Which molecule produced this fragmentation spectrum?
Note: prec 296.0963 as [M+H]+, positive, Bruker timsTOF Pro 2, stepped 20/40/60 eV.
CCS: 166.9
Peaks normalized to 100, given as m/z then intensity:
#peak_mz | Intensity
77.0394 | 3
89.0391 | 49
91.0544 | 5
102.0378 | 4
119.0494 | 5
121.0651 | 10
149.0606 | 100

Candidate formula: C14H17NO4S. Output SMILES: C(=O)(NC1(C(=O)O)CCSC1)c1cccc(COC)c1. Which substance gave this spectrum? 3-[3-(methoxymethyl)benzamido]thiolane-3-carboxylic acid.
